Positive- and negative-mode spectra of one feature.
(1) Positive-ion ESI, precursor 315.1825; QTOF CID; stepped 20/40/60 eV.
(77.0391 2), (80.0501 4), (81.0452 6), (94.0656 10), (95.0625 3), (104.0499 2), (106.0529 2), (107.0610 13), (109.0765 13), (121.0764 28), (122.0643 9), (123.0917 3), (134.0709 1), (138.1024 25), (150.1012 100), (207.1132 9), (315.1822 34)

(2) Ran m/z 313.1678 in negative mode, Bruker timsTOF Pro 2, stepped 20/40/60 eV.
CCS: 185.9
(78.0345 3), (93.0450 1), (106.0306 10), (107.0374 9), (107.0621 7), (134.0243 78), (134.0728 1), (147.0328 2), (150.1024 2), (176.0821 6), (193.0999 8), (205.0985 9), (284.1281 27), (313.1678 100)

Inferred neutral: 314.1752 from 315.1825 as [M+H]+; 314.1751 from 313.1678 as [M-H]-
What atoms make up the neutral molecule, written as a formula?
C17H22N4O2
Fragment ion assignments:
from the [M-H]- precursor, 284.1281 C15H16N4O2-, 205.0985 C11H13N2O2-, 193.0999 C10H13N2O2-, 134.0243 C7H4NO2-, 106.0306 C6H4NO-
Molecular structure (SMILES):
CCOc1ccc(NC(=O)CN2Cc3c[nH]nc3C(C)C2)cc1
What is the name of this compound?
N-(4-ethoxyphenyl)-2-{7-methyl-2H,4H,5H,6H,7H-pyrazolo[4,3-c]pyridin-5-yl}acetamide
